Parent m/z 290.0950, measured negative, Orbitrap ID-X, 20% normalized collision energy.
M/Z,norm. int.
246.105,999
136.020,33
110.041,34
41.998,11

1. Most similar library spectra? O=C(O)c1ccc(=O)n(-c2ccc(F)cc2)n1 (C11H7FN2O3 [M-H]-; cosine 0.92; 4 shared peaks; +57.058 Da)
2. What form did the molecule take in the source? [M-H]-
3. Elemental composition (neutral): C14H14FN3O3
4. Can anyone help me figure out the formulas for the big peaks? 246.105 C13H13FN3O-, 136.020 C7H3FNO-, 110.041 C6H5FN-
5. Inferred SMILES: Cc1nn(C)c(C)c1C(=O)Nc1ccc(F)c(C(=O)O)c1
6. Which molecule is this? 2-fluoro-5-(1,3,5-trimethyl-1H-pyrazole-4-amido)benzoic acid
